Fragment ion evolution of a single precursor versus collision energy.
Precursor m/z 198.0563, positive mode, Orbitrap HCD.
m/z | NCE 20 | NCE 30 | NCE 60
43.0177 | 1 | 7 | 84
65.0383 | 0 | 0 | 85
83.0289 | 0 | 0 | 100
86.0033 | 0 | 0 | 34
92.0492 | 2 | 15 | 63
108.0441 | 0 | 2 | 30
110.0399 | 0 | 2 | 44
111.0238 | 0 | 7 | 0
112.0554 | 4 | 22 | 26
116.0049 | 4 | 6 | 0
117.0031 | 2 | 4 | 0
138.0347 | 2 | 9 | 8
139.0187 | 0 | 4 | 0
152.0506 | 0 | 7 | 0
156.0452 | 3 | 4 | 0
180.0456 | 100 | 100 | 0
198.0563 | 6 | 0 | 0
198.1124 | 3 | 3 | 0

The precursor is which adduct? [M+H]+. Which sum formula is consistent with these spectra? C9H8FNO3. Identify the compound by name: 5-acetamido-2-fluorobenzoic acid. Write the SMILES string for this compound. CC(=O)Nc1ccc(F)c(C(=O)O)c1.
